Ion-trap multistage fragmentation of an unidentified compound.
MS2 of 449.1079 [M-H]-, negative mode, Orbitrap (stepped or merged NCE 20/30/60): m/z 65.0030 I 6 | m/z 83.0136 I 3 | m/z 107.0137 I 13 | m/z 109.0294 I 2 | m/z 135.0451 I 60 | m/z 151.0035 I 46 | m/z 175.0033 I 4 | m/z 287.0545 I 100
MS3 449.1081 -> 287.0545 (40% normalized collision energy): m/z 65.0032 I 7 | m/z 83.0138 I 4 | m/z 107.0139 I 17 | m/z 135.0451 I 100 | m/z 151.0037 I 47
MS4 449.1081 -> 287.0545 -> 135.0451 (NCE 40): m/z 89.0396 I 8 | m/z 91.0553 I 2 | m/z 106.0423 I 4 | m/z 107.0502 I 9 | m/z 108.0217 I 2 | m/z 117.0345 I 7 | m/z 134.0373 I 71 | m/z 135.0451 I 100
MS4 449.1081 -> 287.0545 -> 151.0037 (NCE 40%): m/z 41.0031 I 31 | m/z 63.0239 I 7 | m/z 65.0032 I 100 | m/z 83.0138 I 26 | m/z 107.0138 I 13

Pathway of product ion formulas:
C21H21O11- -(C6H10O5)-> C15H11O6- -(C7H4O4)-> C8H7O2-
C21H21O11- -(C6H10O5)-> C15H11O6- -(C8H8O2)-> C7H3O4-
formula: C21H22O11
class: Flavonoids / Flavonoid glycosides
np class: Shikimates and Phenylpropanoids > Flavonoids
smiles: O=C1CC(c2ccc(O)c(O)c2)Oc2cc(OC3OC(CO)C(O)C(O)C3O)cc(O)c21
name: Eriodictyol-7-O-glucoside
reported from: Viscum coloratum, Viscum articulatum, Mentha x piperita, Coleogyne ramosissima, among others
